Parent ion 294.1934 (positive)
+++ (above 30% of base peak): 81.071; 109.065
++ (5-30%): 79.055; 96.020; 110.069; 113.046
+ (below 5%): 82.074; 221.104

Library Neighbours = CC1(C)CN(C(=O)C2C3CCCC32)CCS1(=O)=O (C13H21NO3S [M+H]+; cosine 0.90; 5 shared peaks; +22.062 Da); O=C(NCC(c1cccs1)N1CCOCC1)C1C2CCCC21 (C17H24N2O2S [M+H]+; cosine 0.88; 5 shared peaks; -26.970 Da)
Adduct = [M+H]+
Formula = C14H23N5O2
Fragments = 113.046 C3H5N4O+; 109.065 C7H9O+; 81.071 C6H9+
Smiles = CC(C)(C)n1cnc(C(=O)NC2CCCCC2C(N)=O)n1
Instrument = Bruker timsTOF Pro 2
Collision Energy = 40 eV
Ccs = 174.5
